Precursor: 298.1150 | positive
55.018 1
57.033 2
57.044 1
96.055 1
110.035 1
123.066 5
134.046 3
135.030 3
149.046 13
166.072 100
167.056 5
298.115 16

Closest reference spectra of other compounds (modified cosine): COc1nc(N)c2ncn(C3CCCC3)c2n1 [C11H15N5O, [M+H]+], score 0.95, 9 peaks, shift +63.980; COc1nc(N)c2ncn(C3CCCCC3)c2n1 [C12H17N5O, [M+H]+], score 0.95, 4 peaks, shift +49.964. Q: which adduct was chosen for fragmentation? [M+H]+. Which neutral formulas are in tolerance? C7H11F4N9 (+1.2 ppm), C11H15N5O5 (+1.4 ppm), C12H19N5S2 (-1.6 ppm), C14H20ClN3S (+3.6 ppm); 16 CHNOPSFCl formulas within 5 ppm. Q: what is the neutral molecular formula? C11H15N5O5. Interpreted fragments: 166.072 C6H8N5O+; 149.046 C6H5N4O+; 134.046 C5H4N5+; 123.066 C5H7N4+. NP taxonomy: Carbohydrates > Nucleosides > Purine nucleos(t)ides. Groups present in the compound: alcohol, methoxy, imidazole, pyrimidine. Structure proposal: COc1nc(N)c2ncn(C3OC(CO)C(O)C3O)c2n1. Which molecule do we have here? Spongosine. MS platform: Orbitrap ID-X. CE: NCE 20/30/60 merged.
